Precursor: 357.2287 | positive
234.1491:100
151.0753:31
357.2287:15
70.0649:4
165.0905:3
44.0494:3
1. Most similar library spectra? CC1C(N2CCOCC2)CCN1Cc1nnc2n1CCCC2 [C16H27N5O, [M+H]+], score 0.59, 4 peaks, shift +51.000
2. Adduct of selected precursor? [M+H]+
3. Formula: C20H28N4O2
4. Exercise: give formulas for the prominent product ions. 234.1491 C14H20NO2+, 165.0905 C10H13O2+, 151.0753 C9H11O2+, 70.0649 C4H8N+
5. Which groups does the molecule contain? methoxy, tertiary amine, benzene ring, piperidine, pyrimidine
6. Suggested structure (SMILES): COc1cc(CN2CCCC(N(C)c3ncc(C)cn3)C2)cc(OC)c1
7. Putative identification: N-{1-[(3,5-dimethoxyphenyl)methyl]piperidin-3-yl}-N,5-dimethylpyrimidin-2-amine
8. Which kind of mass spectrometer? Orbitrap ID-X
9. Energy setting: NCE 30
